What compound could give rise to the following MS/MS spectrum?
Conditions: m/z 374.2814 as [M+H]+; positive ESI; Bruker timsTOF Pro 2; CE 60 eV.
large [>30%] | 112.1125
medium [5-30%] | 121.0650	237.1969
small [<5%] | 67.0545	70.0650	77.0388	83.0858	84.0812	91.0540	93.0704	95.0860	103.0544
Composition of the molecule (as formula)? C22H35N3O2
What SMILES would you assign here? C(Cc1ccc(O)cc1)NC(=O)N1CCC(CCN2CCCCC2C)CC1
Identity: N-[2-(4-hydroxyphenyl)ethyl]-4-[2-(2-methylpiperidin-1-yl)ethyl]piperidine-1-carboxamide
